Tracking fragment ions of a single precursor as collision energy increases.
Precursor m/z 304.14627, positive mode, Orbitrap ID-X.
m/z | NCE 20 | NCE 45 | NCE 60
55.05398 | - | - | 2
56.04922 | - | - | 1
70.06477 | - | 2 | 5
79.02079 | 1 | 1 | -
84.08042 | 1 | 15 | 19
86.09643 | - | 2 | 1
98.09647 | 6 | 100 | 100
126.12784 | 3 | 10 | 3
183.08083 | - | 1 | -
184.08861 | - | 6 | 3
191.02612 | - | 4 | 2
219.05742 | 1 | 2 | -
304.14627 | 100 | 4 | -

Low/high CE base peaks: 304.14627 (C18H23ClNO+) / 98.09647 (C6H12N+).
How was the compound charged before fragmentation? [M+H]+. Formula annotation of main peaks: 126.12784 C8H16N+; 98.09647 C6H12N+; 84.08042 C5H10N+. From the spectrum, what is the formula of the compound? C18H22ClNO. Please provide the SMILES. Clc1ccc(OCCCN2CCCCC2)c2ccccc12.
